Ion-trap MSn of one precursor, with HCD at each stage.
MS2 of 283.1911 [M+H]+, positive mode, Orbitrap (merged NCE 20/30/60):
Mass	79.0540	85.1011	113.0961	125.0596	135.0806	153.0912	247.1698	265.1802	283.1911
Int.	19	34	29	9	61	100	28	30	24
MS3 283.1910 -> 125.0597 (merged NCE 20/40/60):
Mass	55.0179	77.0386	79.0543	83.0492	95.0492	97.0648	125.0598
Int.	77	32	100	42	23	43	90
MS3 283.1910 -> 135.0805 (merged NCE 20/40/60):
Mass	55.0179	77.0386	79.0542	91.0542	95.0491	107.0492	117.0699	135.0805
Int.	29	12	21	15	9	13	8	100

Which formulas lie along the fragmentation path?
C16H27O4+ -(C9H18O2)-> C7H9O2+
C16H27O4+ -(C7H16O3)-> C9H11O+
Q: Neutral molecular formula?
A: C16H26O4
Q: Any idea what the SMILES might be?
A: CCCCCCC(O)C1CCC2=C(O1)C(O)CCC2=O
Q: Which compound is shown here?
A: Koninginin E
